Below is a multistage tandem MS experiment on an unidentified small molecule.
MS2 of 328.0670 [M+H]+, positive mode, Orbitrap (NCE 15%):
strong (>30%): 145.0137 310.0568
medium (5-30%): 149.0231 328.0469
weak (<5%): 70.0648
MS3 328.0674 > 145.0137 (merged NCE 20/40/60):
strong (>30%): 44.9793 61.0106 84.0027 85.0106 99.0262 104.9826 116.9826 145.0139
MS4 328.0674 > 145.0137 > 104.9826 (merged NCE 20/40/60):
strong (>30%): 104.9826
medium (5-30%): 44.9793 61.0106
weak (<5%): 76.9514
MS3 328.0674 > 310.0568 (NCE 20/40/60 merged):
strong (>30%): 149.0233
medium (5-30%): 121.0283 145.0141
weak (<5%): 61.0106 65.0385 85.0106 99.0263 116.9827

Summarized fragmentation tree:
C14H18NO4S2+ -(C8H9NO4)-> C6H9S2+ -(C3H4)-> C3H5S2+
C14H18NO4S2+ -(H2O)-> C14H16NO3S2+
formula	C14H17NO4S2
smiles	O=C(NCC1(O)CSCCSC1)c1ccc2c(c1)OCO2
